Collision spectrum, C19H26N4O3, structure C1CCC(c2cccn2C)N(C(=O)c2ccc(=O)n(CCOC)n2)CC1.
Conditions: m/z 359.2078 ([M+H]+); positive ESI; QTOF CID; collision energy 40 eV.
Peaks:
dominant (>30%): m/z 94.066; 108.081; 151.051; 162.128; 181.062; 246.124
intermediate (5-30%): m/z 81.071; 120.081; 123.020; 124.077; 134.097; 188.144
Ion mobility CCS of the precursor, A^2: 180.5
